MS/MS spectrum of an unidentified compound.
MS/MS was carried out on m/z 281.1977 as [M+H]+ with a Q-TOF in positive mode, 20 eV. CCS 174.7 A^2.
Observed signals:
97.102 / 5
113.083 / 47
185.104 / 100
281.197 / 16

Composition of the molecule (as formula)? C14H24N4O2. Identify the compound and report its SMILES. CC(OC1CCCCCC1)C(=O)NCc1nncn1C.
